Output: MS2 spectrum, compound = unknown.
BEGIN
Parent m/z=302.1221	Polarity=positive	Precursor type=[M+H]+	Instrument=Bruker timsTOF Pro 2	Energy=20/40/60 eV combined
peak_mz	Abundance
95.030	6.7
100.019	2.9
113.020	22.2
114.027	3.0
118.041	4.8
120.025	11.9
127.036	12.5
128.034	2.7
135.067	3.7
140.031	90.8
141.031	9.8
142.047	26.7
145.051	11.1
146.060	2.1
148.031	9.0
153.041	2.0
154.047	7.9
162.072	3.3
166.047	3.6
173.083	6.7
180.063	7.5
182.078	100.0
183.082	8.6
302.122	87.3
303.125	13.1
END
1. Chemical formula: C15H13F2N5
2. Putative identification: 3-{[1-(2,4-difluorophenyl)pyrrolidin-3-yl]amino}pyrazine-2-carbonitrile
3. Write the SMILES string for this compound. N#Cc1nccnc1NC1CCN(c2ccc(F)cc2F)C1
